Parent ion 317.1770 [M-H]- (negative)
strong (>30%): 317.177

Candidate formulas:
C16H27FO5 (+0.1 ppm), C20H22N4 (-0.5 ppm), C12H26N6O2S (+1.5 ppm), C19H26O4 (+3.7 ppm); 10 CHNOPSFCl formulas within 5 ppm
Which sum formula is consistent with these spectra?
C20H22N4
Instrument:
Orbitrap ID-X
Energy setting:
20% (normalized)
